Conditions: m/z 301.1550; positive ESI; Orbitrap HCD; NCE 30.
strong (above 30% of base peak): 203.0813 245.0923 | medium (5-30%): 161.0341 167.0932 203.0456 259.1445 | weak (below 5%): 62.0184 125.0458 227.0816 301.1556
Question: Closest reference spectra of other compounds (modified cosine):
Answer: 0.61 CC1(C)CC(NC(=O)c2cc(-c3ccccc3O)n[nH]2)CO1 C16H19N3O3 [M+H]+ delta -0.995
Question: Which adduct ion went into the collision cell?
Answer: [M+H]+
Question: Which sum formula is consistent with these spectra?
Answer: C12H21ClN6O
Question: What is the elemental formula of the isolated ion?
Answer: C12H22ClN6O+
Question: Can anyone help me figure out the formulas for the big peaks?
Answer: 259.1445 C10H20ClN6+, 245.0923 C8H14ClN6O+, 203.0813 C6H12ClN6+, 203.0456 C5H8ClN6O+
Question: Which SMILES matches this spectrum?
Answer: CCCCN(NC(C)=O)c1nc(Cl)nc(NC(C)C)n1
